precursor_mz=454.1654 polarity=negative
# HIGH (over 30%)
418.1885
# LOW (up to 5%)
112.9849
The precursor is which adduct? [M+Cl]-. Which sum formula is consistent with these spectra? C23H25N5O3. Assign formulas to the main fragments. 418.1885 C23H24N5O3-. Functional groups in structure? amide, benzene ring, piperidine, pyrazole. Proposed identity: N-(4-ACETAMIDOPHENYL)-2-[3-(PIPERIDINE-1-CARBONYL)-1H-INDAZOL-1-YL]ACETAMIDE. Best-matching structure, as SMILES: CC(=O)Nc1ccc(NC(=O)Cn2nc(C(=O)N3CCCCC3)c3ccccc32)cc1. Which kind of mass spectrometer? Orbitrap ID-X. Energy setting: NCE 20%.
